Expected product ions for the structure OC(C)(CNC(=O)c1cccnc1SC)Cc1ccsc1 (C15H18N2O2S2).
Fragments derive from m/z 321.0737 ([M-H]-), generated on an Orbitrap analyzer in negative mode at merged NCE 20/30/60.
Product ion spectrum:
mass/charge;I(rel) %;annotation
41.998;8;CNO-
46.996;16;CH3S-
70.030;12;C3H4NO-
97.011;5;C5H5S-
98.024;10;C4H4NO2-
124.022;11;C6H6NS-
133.040;79;C7H5N2O-
150.002;5;C7H4NOS-
175.051;48;C9H7N2O2-
223.054;100;C10H11N2O2S-
303.062;5;C15H15N2OS2-
321.073;47;C15H17N2O2S2-
